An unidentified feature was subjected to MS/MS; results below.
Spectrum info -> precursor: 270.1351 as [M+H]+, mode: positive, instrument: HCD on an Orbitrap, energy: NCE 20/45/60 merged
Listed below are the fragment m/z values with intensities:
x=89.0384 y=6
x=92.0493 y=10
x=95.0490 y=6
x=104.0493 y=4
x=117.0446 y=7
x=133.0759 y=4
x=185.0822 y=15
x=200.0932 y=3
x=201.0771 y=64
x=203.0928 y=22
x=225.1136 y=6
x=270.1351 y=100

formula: C14H15N5O
smiles: c1cccc(-n2nc(NC(=O)C(C)(C)C#N)nc2C)c1
